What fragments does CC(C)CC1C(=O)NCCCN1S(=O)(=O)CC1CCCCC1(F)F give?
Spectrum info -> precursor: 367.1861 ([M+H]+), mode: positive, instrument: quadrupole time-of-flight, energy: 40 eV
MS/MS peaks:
abundant: 84.0820 [C5H10N+] 113.0769 [C7H10F+] 127.1241 [C7H15N2+] 240.0873 [C9H16F2NO2S+] 339.1929 [C15H29F2N2O2S+]
less abundant: 93.0708 99.1051 [C6H13N+] 100.1127 [C6H14N+] 142.1477 [C8H18N2+] 176.1253 189.1070
